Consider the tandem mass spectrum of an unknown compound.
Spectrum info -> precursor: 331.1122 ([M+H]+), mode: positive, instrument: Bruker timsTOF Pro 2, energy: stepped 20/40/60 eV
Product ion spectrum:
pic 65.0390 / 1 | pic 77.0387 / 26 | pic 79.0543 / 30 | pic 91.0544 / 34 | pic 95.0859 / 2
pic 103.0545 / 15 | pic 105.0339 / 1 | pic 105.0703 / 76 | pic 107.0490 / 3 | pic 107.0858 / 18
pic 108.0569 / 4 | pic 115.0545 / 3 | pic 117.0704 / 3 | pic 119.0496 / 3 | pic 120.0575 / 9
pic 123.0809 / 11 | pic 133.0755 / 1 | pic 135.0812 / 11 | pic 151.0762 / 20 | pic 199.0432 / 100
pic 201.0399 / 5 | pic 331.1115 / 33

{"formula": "C17H18N2O3S", "smiles": "COc1cc(C)c(C)cc1S(=O)(=O)n1c(C)nc2ccccc21"}
